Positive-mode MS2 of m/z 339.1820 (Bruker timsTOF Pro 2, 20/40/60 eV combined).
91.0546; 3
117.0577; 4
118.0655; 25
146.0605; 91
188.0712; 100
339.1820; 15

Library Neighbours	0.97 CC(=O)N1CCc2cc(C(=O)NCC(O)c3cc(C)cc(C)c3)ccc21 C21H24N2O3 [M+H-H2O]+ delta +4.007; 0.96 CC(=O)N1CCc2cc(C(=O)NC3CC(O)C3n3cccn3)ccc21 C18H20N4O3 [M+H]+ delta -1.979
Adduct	[M+H]+
Candidate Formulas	C19H22N4O2 (+1.3 ppm), C13H28Cl2N6 (-1.6 ppm), C12H19FN10O (+5.9 ppm), C12H27FN6S2 (+7.3 ppm), C16H26N4O2S (-8.6 ppm); 39 CHNOPSFCl formulas within 10 ppm
Formula	C19H22N4O2
Fragments	188.0712 C11H10NO2+, 146.0605 C9H8NO+, 118.0655 C8H8N+, 117.0577 C8H7N+
Diagnostic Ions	91.0546 = benzyl/tropylium
Smiles	CC(=O)N1CCc2cc(C(=O)N3CCCC(n4cccn4)C3)ccc21
